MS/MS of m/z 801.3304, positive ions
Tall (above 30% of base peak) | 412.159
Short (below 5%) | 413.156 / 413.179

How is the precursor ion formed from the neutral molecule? [2M+Na]+
Empirical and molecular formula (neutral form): C21H22F3N3O
MS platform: Bruker timsTOF Pro 2
Which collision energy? 40 eV
CCS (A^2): 274.6
